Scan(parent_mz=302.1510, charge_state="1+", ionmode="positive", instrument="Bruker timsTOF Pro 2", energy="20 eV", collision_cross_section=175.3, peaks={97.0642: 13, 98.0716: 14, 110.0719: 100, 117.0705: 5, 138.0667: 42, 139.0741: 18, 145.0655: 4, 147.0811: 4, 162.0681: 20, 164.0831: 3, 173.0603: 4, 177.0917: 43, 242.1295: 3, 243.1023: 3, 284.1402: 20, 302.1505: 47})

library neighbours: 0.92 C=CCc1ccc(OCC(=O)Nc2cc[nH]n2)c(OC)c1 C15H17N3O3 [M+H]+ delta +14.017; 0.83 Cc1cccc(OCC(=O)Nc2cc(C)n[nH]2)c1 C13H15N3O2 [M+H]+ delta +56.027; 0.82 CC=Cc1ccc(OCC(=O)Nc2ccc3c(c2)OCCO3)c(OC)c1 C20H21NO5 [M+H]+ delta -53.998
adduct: [M+H]+
formula: C16H19N3O3
fragments: 284.1402 C16H18N3O2+, 177.0917 C11H13O2+, 139.0741 C8H11O2+, 138.0667 C6H8N3O+, 117.0705 C9H9+, 110.0719 C5H8N3+, 98.0716 C4H8N3+, 97.0642 C6H9O+
smiles: C=CCc1ccc(OCC(=O)Nc2ccn(C)n2)c(OC)c1
name: 2-[2-methoxy-4-(prop-2-en-1-yl)phenoxy]-N-(1-methyl-1H-pyrazol-3-yl)acetamide
